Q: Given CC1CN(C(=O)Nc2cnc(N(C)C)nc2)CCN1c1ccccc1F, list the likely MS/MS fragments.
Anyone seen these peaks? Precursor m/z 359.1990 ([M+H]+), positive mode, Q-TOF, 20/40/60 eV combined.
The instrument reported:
122.036 [10] 138.072 [3] 149.047 [2] 150.054 [13] 163.062 [7] 165.078 [100] 195.130 [17] 359.201 [2]
Ion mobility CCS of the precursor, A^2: 194.2
